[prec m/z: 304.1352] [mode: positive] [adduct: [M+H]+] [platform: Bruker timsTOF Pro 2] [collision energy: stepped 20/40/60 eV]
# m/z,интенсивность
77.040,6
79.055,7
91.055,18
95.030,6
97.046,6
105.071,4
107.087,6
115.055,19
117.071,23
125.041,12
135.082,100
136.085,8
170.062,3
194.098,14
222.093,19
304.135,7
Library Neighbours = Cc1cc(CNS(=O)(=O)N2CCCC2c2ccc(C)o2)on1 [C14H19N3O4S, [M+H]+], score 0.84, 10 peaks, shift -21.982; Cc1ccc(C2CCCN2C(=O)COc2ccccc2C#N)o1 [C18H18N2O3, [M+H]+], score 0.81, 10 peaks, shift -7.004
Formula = C17H18FNO3
Smiles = Cc1ccc(C2CCCN2C(=O)COc2ccccc2F)o1
